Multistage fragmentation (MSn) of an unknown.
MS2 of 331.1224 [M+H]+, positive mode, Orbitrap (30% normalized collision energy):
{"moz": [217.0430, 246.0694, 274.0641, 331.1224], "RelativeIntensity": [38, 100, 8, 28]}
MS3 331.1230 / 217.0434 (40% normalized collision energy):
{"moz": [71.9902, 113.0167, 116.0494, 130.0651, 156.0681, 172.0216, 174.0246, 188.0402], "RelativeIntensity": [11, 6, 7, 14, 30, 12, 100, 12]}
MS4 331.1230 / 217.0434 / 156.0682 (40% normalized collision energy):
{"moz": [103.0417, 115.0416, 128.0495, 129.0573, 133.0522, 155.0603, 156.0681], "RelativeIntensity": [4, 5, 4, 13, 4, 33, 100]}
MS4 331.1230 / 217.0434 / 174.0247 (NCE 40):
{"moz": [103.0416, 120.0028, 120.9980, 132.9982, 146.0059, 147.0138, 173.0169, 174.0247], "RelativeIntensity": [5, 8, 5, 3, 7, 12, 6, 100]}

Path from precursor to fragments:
C16H19N4O2S+, minus C5H10N2O gives C11H9N2OS+, minus CHOS gives C10H8N2+
C16H19N4O2S+, minus C5H10N2O gives C11H9N2OS+, minus C2H3O gives C9H6N2S+
Formula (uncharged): C16H18N4O2S. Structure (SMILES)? C(NC(=O)c1cccc(-n2ccnc2SC)c1)C(=O)NCC=C.
